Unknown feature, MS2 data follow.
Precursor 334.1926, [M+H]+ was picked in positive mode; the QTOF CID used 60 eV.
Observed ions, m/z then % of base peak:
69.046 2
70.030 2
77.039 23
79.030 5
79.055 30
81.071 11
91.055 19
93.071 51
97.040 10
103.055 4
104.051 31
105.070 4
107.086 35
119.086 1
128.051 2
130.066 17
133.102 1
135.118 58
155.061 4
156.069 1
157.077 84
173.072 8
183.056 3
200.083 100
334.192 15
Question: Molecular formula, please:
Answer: C21H23N3O
Question: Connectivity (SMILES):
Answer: c1(-c2ncc(C(=O)NC34CC5CC(CC(C5)C3)C4)cn2)ccccc1
